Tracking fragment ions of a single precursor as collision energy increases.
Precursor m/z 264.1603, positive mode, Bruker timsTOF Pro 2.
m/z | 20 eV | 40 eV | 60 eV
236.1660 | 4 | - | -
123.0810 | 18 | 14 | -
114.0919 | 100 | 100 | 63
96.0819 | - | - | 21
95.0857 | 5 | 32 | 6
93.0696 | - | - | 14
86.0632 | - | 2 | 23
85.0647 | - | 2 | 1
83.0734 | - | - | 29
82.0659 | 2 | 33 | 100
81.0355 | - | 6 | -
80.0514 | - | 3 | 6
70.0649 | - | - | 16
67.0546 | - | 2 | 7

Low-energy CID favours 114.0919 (C6H12NO+), whereas high-energy CID favours 82.0659 (C5H8N+).
Which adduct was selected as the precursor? [M+H-NH3]+
Key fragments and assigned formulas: 123.0810 C8H11O+, 114.0919 C6H12NO+, 96.0819 C6H10N+, 95.0857 C7H11+, 93.0696 C7H9+, 83.0734 C5H9N+, 82.0659 C5H8N+, 70.0649 C4H8N+
Formula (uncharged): C15H24N2O3
Translate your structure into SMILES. COCC1(C(N)=O)CCCN1C(=O)CC1=CCCCC1
